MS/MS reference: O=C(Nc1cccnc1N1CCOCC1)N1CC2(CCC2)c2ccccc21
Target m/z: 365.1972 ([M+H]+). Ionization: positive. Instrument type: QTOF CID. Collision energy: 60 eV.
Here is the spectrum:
119.0249	15	C6H3N2O+
120.0564	95	C6H6N3+
130.0658	34	C9H8N+
132.0464	17	C8H6NO+
134.0719	40	C7H8N3+
136.0515	31	C6H6N3O+
143.0737	19	C10H9N+
162.0671	100	C8H8N3O+
167.0735	25	C12H9N+
168.0813	20	C12H10N+
206.0932	20	C10H12N3O2+
Collision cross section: 190.1
